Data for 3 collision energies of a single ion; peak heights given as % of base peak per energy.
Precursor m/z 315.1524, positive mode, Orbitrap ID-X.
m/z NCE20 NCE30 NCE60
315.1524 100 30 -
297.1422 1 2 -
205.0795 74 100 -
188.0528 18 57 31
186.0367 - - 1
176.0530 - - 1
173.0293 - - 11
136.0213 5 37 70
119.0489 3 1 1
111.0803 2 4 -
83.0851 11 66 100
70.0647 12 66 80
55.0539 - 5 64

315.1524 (C18H23N2OS+) dominates at low energy and 83.0851 (C6H11+) at high energy.
{"adduct": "[M+H]+", "fragments": "205.0795 C11H13N2S+; 188.0528 C11H10NS+; 173.0293 C10H7NS+; 136.0213 C7H6NS+; 83.0851 C6H11+; 70.0647 C4H8N+; 55.0539 C4H7+", "formula": "C18H22N2OS", "smiles": "O=C(C1CCCCC1)N1CCCC1c1nc2ccccc2s1"}
